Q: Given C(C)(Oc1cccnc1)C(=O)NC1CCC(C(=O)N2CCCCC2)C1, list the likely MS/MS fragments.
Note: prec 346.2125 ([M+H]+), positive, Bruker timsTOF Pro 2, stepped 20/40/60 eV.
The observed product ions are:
346.213 100 C19H28N3O3+
261.124 21 C14H17N2O3+
251.176 3 C14H23N2O2+
223.181 8 C13H23N2O+
207.149 5 C12H19N2O+
180.139 27 C11H18NO+
166.087 18 C9H12NO2+
149.071 6 C8H9N2O+
138.092 15 C8H12NO+
122.060 59 C7H8NO+
112.076 39 C6H10NO+
96.045 20 C5H6NO+
94.066 5 C6H8N+
86.097 15 C5H12N+
78.034 7 C5H4N+
69.070 2 C5H9+
Collision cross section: 183.4
